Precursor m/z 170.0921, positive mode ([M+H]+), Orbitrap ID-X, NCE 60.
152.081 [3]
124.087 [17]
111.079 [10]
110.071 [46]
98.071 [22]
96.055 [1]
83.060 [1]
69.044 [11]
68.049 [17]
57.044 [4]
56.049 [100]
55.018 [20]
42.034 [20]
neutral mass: 169.0851
formula: C7H11N3O2
fragments: 110.071 C5H8N3+; 98.071 C4H8N3+; 55.018 C3H3O+
smiles: n1nc(C)n(C)c1CCC(=O)O
